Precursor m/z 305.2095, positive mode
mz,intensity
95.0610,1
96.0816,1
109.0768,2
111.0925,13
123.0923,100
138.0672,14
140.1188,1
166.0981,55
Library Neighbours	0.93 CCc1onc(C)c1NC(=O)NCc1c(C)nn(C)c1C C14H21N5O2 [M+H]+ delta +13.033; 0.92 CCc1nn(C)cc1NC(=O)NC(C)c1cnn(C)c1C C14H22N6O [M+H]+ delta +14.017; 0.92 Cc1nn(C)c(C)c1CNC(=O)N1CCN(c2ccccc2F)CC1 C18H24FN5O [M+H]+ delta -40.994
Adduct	[M+H]+
Candidate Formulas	C12H25FN6O2 (-0.3 ppm), C15H24N6O (+3.5 ppm), C14H28N2O5 (+7.9 ppm); 13 CHNOPSFCl formulas within 10 ppm
Formula	C15H24N6O
Precursor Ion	C15H25N6O+
Fragments	166.0981 C8H12N3O+, 138.0672 C6H8N3O+, 123.0923 C7H11N2+, 111.0925 C6H11N2+
Rdbe	7
Smiles	CCn1nc(C)c(NC(=O)NCc2c(C)nn(C)c2C)c1C
Instrument	Bruker timsTOF Pro 2
Collision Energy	40 eV
Ccs	179.4
